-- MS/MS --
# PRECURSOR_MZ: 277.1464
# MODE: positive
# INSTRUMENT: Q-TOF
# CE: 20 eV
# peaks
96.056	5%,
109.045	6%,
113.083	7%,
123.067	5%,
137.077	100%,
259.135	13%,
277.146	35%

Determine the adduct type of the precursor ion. [M+H]+. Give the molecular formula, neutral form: C14H17FN4O. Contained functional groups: amide; benzene ring; aryl fluoride. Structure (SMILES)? Cc1nc(CNC(=O)C(C)(C)c2ccccc2F)n[nH]1.
